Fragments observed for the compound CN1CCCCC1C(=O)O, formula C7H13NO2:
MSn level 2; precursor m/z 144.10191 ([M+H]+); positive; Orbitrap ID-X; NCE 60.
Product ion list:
Major [30-100%]: 98.09606 [C6H12N+]; 70.06478 [C4H8N+]
Moderate [5-30%]: 42.03368 [C2H4N+]
Minor [0-5%]: 68.04915 [C4H6N+]; 55.05399 [C4H7+]; 96.08040 [C6H10N+]; 44.04932 [C2H6N+]; 83.07259 [C5H9N+]
